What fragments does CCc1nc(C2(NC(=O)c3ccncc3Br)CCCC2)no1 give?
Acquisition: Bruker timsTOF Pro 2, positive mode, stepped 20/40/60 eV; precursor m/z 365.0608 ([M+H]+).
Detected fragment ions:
mass/charge    Intensity [%]  Annotation
78.0349        6              C5H4N+
79.0424        9              C5H5N+
106.0654       6
156.9529       15             C5H4BrN+
157.9604       26             C5H5BrN+
159.0923       68             C10H11N2+
172.9716       7              C5H6BrN2+
187.0872       8              C11H11N2O+
200.9663       15             C6H6BrN2O+
239.0185       7              C10H12BrN2+
267.0134       43             C11H12BrN2O+
365.0613       100            C15H18BrN4O2+
